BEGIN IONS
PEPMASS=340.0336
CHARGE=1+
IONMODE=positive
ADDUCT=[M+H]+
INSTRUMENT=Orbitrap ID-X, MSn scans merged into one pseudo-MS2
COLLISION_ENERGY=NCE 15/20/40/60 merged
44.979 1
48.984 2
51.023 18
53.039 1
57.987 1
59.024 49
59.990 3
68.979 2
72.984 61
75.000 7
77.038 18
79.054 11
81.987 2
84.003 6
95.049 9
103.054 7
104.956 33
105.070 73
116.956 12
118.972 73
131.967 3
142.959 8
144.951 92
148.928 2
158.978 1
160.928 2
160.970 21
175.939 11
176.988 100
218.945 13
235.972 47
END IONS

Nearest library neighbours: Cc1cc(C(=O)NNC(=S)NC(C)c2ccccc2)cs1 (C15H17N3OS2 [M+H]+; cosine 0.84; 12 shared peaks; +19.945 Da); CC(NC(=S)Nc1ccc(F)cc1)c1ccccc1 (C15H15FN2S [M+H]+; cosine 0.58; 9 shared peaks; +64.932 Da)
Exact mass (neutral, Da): 339.0267
Which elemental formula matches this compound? C14H14ClN3OS2
What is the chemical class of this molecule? Thiophene carboxylic acids and derivatives
Present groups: amide; benzene ring; thiophene; aryl chloride
Inferred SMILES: CC(NC(=S)NNC(=O)c1ccc(Cl)s1)c1ccccc1
State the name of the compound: 2-[(5-chloro-2-thienyl)carbonyl]-N-(1-phenylethyl)hydrazinecarbothioamide
